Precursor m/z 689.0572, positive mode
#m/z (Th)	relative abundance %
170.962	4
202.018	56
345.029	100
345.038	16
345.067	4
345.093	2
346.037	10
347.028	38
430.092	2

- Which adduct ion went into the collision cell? [2M+H]+
- Which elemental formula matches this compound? C13H13ClN2O5S
- How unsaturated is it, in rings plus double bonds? 8
- Known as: N-(4-chloro-2-hydroxyphenyl)-2-methyl-5-(methylsulfamoyl)furan-3-carboxamide
- Give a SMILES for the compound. CNS(=O)(=O)c1cc(C(=O)Nc2ccc(Cl)cc2O)c(C)o1
- MS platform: Bruker timsTOF Pro 2
- Energy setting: 40 eV
- Collision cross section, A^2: 291.2
